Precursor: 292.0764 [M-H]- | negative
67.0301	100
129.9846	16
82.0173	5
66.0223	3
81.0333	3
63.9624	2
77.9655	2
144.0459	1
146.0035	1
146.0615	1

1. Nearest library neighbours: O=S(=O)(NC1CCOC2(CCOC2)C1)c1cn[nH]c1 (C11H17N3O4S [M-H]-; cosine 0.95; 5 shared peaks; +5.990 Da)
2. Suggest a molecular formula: C13H15N3O3S
3. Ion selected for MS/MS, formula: C13H14N3O3S-
4. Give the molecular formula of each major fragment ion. 129.9846 C3H2N2O2S-; 67.0301 C3H3N2-
5. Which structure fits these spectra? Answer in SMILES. COc1cccc2c1CCC2NS(=O)(=O)c1cn[nH]c1
6. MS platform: Orbitrap ID-X
7. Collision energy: 45% (normalized)
